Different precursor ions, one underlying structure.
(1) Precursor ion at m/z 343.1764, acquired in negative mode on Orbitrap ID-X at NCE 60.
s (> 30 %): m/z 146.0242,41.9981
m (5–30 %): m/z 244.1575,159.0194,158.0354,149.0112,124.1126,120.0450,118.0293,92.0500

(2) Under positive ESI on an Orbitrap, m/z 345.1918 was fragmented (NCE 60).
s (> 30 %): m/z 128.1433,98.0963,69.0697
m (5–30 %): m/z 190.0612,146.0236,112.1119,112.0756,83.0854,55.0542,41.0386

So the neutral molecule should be 344.1837 from 343.1764 as [M-H]-, 344.1845 from 345.1918 as [M+H]+.
{"formula": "C18H24N4O3", "fragments": "from the [M-H]- precursor, 244.1575 C15H20N2O-, 146.0242 C8H4NO2-, 118.0293 C7H4NO-, 92.0500 C6H6N-, 41.9981 CNO-", "smiles": "CC1CCN(C(=O)Nc2ccc(C3=NNC(=O)CO3)cc2)CC1(C)C"}
